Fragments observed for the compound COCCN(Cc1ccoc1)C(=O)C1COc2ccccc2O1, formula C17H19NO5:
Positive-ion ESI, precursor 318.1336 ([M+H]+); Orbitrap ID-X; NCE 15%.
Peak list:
(81.033, 1000) (C5H5O+); (88.076, 26) (C4H10NO+); (98.060, 269) (C5H8NO+)
(218.081, 70) (C12H12NO3+); (220.097, 300) (C12H14NO3+); (250.108, 121) (C13H16NO4+)
(286.108, 853) (C16H16NO4+); (318.133, 208) (C17H20NO5+)
